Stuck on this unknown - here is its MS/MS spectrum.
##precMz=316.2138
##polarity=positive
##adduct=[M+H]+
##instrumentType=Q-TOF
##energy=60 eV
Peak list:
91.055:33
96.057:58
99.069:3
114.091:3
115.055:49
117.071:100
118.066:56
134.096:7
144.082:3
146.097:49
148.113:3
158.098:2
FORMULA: C17H25N5O
NAME: methyl({[(2S,3S)-4-methyl-3-phenylmorpholin-2-yl]methyl})[(4-methyl-4H-1,2,4-triazol-3-yl)methyl]amine
SMILES: C(C1OCCN(C)C1c1ccccc1)N(C)Cc1nncn1C
